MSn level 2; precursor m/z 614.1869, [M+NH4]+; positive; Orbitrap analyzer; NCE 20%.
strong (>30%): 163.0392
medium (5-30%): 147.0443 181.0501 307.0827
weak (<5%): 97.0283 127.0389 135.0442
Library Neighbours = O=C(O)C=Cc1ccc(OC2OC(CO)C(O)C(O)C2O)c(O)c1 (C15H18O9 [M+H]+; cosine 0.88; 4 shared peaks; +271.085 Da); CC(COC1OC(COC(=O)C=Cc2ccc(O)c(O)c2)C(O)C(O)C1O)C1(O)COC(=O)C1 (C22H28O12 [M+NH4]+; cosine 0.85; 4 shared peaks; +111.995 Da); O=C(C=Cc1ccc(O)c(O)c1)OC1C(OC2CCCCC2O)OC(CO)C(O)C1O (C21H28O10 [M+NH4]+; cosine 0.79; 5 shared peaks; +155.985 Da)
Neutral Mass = 596.1530
Formula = C30H28O13
Fragments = 307.0827 C15H15O7+, 181.0501 C9H9O4+, 163.0392 C9H7O3+, 147.0443 C9H7O2+
Rdbe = 17
Class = Lipids and lipid-like molecules > Saccharolipids
Smiles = O=C1C=CC(O)(C=CC(=O)OCC2OC(Oc3ccc(O)cc3)C(O)C(OC(=O)C=CC3(O)C=CC(=O)C=C3)C2O)C=C1
